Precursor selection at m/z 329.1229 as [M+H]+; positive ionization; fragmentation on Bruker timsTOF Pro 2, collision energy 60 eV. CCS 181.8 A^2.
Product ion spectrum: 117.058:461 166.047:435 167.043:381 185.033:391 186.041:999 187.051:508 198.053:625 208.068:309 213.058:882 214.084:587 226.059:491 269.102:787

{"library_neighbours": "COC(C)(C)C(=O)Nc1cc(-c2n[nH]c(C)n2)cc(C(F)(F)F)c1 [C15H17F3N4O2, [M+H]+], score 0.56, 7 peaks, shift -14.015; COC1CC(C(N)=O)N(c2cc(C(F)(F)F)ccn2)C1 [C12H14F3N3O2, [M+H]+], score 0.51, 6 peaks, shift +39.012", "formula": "C14H15F3N4O2", "fragments": "269.102 C12H12F3N4+, 226.059 C10H7F3N3+, 208.068 C10H8F2N3+, 198.053 C10H7F3N+", "smiles": "COC(C)C(=O)Nc1cc(-c2n[nH]c(C)n2)cc(C(F)(F)F)c1"}
